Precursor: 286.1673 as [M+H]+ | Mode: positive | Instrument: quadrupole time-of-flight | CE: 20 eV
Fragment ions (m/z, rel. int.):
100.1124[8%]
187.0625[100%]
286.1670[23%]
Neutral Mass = 285.1590
Formula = C15H19N5O
Fragments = 187.0625 C9H7N4O+; 100.1124 C6H14N+
Smiles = N(C(=O)N1CCC(C)CC1)c1ccc(-n2cccn2)nc1
